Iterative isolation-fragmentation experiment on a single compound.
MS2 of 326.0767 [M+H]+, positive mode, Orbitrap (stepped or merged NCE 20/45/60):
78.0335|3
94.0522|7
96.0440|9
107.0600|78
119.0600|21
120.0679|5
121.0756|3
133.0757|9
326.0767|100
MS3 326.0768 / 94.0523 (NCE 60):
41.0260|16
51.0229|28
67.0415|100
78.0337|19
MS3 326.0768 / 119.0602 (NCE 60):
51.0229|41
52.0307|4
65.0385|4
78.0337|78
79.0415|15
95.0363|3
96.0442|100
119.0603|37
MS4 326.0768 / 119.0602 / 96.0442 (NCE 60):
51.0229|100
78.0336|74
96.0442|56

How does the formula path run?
C14H14F2N3O2S+, minus C9H8F2NO2S gives C5H6N2+
C14H14F2N3O2S+, minus C7H7F2NO2S gives C7H7N2+
formula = C14H13F2N3O2S
smiles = O=S(=O)(NC1CN(c2ccccn2)C1)c1cc(F)cc(F)c1
